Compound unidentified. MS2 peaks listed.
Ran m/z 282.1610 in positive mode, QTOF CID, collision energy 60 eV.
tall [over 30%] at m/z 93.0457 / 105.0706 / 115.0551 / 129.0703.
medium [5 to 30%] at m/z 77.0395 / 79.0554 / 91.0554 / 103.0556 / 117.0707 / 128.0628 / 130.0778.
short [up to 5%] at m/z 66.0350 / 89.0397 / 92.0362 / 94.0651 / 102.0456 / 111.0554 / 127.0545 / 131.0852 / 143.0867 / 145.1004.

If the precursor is [M+H]+, then M = 282.1610 - 1.0073 = 281.1537 Da.
Of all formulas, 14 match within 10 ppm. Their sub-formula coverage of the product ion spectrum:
C14H20FN3O2 -0.8 ppm, 99%
C17H19N3O +3.2 ppm, 100%
C10H16FN9 +8.7 ppm, 100%
Tie-break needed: C17H19N3O = C10H16FN9 on fragment coverage. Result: C17H19N3O (+3.2 ppm, RDBE 10).
Fragment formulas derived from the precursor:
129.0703 C10H9+, loss of C7H11N3O
128.0628 C10H8+, loss of C7H12N3O
115.0551 C9H7+, loss of C8H13N3O
105.0706 C8H9+, loss of C9H11N3O
93.0457 C5H5N2+, loss of C12H15NO
For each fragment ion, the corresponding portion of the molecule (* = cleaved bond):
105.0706 *C(*)c1ccccc1C
93.0457 *c1cnc(C)cn1
Output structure c1(C2CCN(C(=O)c3cnc(C)cn3)C2)ccccc1C, formula C17H19N3O.
